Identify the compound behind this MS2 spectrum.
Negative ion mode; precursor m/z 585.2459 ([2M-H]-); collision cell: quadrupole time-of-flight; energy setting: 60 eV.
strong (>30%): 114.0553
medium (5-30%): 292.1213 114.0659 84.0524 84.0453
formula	C15H19NO5
smiles	COc1ccc(C(CC(=O)O)NC(=O)C2CCCO2)cc1
